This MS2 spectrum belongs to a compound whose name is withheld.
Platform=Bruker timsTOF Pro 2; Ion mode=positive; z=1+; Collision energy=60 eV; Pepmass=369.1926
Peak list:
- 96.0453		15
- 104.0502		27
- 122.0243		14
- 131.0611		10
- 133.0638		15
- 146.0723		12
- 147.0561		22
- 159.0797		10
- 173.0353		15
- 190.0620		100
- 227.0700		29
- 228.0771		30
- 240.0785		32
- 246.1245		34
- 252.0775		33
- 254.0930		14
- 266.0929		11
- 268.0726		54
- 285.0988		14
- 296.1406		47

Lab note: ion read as [M+H]+, so M = 369.1926 - 1.0073 = 368.1853 Da.
Candidates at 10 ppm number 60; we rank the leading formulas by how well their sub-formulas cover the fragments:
C20H24N4O3 +1.3 ppm, 100%
C15H25ClN8O +3.6 ppm, 100%
C14H25N8O2P +4.1 ppm, 94%
Tie-break: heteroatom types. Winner C20H24N4O3 (+1.3 ppm, RDBE 11); runner-up C15H25ClN8O needs more element kinds.
Major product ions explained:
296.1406 C17H18N3O2+, loss of C3H7NO
268.0726 C14H10N3O3+, loss of C6H15N
252.0775 C14H10N3O2+, loss of C6H15NO
246.1245 C13H16N3O2+, loss of C7H9NO
240.0785 C13H10N3O2+, loss of C7H15NO
228.0771 C12H10N3O2+, loss of C8H15NO
190.0620 C9H8N3O2+, loss of C11H17NO
147.0561 C8H7N2O+, loss of C12H18N2O2
104.0502 C7H6N+, loss of C13H19N3O3
Substructure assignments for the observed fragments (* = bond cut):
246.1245 *C(=O)Nc1ccc(C(N)=O)c(N2CCCCC2)c1
We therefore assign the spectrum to C1CCN(c2cc(NC(=O)c3coc(C4CCC4)n3)ccc2C(N)=O)CC1, a compound of formula C20H24N4O3.
